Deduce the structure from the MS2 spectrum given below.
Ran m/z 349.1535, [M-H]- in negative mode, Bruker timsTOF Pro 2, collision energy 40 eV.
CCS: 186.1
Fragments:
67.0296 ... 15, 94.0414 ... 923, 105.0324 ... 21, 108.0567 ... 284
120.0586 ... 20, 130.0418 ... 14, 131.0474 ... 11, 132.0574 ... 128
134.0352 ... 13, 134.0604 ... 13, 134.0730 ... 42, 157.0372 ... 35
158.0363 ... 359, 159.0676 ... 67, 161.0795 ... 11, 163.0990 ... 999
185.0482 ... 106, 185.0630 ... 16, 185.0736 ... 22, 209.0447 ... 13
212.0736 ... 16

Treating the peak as [M-H]- leaves a neutral of 349.1535 + 1.0073 = 350.1608 Da.
54 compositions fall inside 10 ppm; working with C17H18N8O (+1.2 ppm; RDBE 13).
How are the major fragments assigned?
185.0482 C9H5N4O-, loss of C8H12N4
163.0990 C8H11N4-, loss of C9H6N4O
159.0676 C8H7N4-, loss of C9H10N4O
158.0363 C8H4N3O-, loss of C9H13N5
132.0574 C7H6N3-, loss of C10H11N5O
108.0567 C5H6N3-, loss of C12H11N5O
94.0414 C4H4N3-, loss of C13H13N5O
Product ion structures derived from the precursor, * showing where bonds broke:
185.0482 *C(=O)Nc1cccnc1-n1cccn1
163.0990 *N1CCN(c2cnccn2)CC1
159.0676 *Nc1cccnc1-n1cccn1
94.0414 *N(*)c1cnccn1
So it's O=C(Nc1cccnc1-n1cccn1)N1CCN(c2cnccn2)CC1, which fits C17H18N8O.
